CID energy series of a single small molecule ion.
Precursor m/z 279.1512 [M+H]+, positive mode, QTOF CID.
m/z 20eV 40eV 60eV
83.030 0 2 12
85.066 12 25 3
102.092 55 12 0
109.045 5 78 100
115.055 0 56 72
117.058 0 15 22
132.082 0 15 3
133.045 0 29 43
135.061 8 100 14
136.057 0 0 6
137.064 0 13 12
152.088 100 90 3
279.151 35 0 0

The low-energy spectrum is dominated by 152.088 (C9H11FN+), the high-energy spectrum by 109.045 (C7H6F+).
Key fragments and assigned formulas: 152.088 C9H11FN+; 137.064 C8H8FN+; 135.061 C9H8F+; 133.045 C9H6F+; 117.058 C8H7N+; 115.055 C9H7+; 109.045 C7H6F+; 102.092 C5H12NO+
Suggest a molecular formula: C15H19FN2O2
Structure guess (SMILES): O=C(NC1CCCOC1)NC1CC1c1ccccc1F
What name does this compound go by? 3-[(1RS,2SR)-2-(2-fluorophenyl)cyclopropyl]-1-[(3S)-oxan-3-yl]urea
